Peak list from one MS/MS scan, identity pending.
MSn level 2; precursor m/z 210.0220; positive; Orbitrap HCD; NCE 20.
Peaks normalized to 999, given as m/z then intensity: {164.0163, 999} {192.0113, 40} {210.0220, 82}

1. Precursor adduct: [M+H]+
2. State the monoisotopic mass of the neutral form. 209.0147
3. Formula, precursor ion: C9H8NO3S+
4. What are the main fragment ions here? 192.0113 C9H6NO2S+, 164.0163 C8H6NOS+
5. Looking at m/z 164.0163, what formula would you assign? C8H6NOS+
6. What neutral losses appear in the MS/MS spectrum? H2O (water) to 192.0113, CH2O2 (formic acid (or H2O + CO)) to 164.0163
7. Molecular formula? C9H7NO3S
8. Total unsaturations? 7
9. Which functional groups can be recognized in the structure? carboxylic acid; benzene ring
10. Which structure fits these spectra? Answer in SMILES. O=C(O)Cn1sc2ccccc2c1=O
